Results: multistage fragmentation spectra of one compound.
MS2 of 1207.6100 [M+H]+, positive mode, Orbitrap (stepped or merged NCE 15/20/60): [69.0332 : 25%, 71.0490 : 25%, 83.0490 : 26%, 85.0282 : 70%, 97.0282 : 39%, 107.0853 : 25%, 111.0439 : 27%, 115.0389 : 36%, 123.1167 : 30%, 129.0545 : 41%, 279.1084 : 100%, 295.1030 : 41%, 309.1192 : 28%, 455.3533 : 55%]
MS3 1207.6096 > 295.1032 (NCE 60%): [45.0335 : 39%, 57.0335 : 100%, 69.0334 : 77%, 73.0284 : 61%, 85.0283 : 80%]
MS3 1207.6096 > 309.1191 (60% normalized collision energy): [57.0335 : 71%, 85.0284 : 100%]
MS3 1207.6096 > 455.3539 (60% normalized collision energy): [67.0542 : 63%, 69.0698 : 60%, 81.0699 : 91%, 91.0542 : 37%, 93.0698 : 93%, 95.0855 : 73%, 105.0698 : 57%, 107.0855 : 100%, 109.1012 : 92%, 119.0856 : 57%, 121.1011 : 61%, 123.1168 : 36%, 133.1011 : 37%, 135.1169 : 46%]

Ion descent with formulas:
C58H95O26+ -(C28H48O23)-> C30H47O3+
1. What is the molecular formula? C58H94O26
2. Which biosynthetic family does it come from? Terpenoids / Triterpenoids / Oleanane triterpenoids
3. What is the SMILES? C12(C)CCC(OC3OCC(O)C(OC4OC(COC5OC(CO)C(O)C(O)C5O)C(O)C(O)C4OC4OCC(O)C(O)C4O)C3OC3OC(C)C(O)C(O)C3O)C(C)(C)C1CCC1(C)C2CCC2C3C(C)(O)CC(C=C(C)C)OC34CC21CO4
4. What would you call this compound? Jujuboside A
